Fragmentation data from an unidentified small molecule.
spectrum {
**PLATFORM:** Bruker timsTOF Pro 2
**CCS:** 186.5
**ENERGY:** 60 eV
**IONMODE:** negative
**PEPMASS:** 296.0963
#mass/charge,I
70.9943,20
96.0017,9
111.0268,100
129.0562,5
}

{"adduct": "[M-H]-", "formula": "C14H19NO4S", "smiles": "Cc1cc(C(=O)NCC2(C(=O)O)CCOCC2)sc1C", "name": "4-{[(4,5-dimethylthiophen-2-yl)formamido]methyl}oxane-4-carboxylic acid"}
